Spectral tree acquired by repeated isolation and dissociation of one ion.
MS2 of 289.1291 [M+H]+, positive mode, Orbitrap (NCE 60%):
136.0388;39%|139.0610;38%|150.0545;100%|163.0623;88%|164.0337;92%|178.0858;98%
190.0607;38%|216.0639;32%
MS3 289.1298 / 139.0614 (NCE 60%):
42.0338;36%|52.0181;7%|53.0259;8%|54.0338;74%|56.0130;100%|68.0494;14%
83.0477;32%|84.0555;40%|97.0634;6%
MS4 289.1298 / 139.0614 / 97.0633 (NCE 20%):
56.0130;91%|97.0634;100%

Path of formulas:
C14H17N4O3+, minus C9H10O2 gives C5H7N4O+, minus CNO gives C4H7N3+
{"formula": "C14H16N4O3", "smiles": "COc1ccc2c(c1)N(C(=O)c1cnnn1C)CC(C)O2"}
